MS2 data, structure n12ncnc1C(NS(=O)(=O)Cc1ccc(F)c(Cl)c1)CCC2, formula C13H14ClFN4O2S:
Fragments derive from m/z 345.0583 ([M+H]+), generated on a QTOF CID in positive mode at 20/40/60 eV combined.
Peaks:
MEDIUM [5-30%]: 107.030 / 108.037 / 185.050 / 281.096 / 345.059
STRONG [>30%]: 122.072 / 143.007
Ion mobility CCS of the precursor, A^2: 169.2
